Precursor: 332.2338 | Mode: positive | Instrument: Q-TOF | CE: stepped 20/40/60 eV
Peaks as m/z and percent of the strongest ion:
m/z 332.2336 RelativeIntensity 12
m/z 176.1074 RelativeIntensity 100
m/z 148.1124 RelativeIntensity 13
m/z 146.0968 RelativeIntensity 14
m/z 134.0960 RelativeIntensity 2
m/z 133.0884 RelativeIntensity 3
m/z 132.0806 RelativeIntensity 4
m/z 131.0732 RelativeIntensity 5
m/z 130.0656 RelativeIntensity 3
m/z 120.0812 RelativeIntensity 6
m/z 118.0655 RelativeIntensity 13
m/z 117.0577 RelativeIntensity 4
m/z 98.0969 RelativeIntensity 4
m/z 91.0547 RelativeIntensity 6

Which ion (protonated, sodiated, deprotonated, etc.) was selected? [M+H]+. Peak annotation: 176.1074 C11H14NO+, 148.1124 C10H14N+, 146.0968 C10H12N+, 120.0812 C8H10N+, 118.0655 C8H8N+. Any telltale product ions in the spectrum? 91.0547 = benzyl/tropylium. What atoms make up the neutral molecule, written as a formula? C19H29N3O2. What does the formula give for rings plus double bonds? 7. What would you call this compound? N,3-dimethyl-N-{[2-(morpholin-4-yl)phenyl]methyl}piperidine-3-carboxamide. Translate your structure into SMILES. CN(Cc1ccccc1N1CCOCC1)C(=O)C1(C)CCCNC1.
